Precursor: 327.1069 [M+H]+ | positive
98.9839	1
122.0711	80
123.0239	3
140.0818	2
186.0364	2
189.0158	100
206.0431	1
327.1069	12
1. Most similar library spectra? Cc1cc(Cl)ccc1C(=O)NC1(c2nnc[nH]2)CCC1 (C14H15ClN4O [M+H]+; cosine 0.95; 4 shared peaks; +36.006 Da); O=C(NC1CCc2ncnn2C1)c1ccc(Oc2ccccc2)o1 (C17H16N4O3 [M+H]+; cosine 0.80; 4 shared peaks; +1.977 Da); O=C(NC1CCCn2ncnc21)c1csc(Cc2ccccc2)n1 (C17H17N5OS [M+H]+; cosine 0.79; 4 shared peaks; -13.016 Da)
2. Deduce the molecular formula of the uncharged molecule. C14H13F3N4O2
3. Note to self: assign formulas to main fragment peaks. 189.0158 C8H4F3O2+, 122.0711 C6H8N3+
4. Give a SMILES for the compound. O=C(NC1CCCn2ncnc21)c1ccccc1OC(F)(F)F
5. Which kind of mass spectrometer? Orbitrap ID-X
6. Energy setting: NCE 30
